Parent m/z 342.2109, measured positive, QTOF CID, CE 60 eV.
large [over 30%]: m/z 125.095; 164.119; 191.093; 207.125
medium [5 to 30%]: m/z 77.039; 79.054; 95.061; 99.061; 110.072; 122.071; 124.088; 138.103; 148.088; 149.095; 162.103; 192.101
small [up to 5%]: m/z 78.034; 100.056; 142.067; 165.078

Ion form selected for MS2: [M+H]+. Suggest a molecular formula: C16H25F2N5O. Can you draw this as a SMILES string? CC(C)c1nnc2n1CC(NC(=O)N1CCC(F)(F)C(C)C1)CC2.
